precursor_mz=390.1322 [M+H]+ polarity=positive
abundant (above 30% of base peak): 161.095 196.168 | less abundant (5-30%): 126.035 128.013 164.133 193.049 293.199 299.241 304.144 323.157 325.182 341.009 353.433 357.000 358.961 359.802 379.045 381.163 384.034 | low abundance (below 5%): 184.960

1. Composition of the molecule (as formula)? C18H20ClN5O3
2. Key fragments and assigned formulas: 196.168 C10H20N4+
3. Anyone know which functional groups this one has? nitrile; urea; benzene ring; morpholine; pyrazole; aryl chloride
4. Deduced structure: CCOCC1CN(C(=O)Nc2ccn(-c3ccc(Cl)cc3C#N)n2)CCO1
5. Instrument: Bruker timsTOF Pro 2
6. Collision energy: stepped 20/40/60 eV
7. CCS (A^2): 276.9
